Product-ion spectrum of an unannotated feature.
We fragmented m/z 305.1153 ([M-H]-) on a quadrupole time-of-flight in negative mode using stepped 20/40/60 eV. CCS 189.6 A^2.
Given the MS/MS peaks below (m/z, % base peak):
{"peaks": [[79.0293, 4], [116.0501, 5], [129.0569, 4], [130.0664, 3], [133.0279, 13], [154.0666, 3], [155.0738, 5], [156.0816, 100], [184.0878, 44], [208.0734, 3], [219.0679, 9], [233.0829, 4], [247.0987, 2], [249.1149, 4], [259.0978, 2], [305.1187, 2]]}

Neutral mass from [M-H]-: 305.1153 + 1.0073 = 306.1226 Da.
Filtering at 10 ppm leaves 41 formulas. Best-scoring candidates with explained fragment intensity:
C16H14N6O -1.1 ppm, 100%
C15H18N2O5 +3.3 ppm, 100%
C13H15FN6O2 -4.8 ppm, 100%
C10H16F2N6O3 -8.6 ppm, 96%
Fragment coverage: C16H14N6O equals C15H18N2O5. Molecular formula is C16H14N6O (-1.1 ppm, RDBE 13).
Candidate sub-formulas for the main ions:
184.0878 C11H10N3-, loss of C5H3N3O
79.0293 C4H3N2-, loss of C12H10N4O
Annotated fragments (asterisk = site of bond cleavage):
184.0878 *c1nnn(-c2ccccc2)c1C1CC1
79.0293 *c1cncnc1
The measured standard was 5-cyclopropyl-1-phenyl-N-(pyrimidin-5-yl)-1H-1,2,3-triazole-4-carboxamide (C16H14N6O), SMILES O=C(Nc1cncnc1)c1nnn(-c2ccccc2)c1C1CC1.
